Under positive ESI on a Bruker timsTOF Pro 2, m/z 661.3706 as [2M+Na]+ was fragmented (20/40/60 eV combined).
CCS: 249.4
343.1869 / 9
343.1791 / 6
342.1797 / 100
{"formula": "C17H25N3O3", "fragments": "342.1797 C17H25N3NaO3+"}
